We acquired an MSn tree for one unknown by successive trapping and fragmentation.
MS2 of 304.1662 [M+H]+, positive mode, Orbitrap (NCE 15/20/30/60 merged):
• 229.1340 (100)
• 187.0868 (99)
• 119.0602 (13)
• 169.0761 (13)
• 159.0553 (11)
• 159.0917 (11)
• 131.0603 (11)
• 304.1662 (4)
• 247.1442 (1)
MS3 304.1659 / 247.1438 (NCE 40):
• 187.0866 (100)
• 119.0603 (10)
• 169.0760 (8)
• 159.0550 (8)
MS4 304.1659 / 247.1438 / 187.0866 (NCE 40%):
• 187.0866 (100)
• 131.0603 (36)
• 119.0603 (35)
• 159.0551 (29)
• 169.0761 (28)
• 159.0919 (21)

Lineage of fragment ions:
C16H22N3O3+, minus C2H3NO gives C14H19N2O2+, minus C3H8O gives C11H11N2O+
1. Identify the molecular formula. C16H21N3O3
2. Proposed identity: Bamaquimast
3. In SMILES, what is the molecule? CCCn1c(=O)c(CCCOC(=O)NC)nc2ccccc21
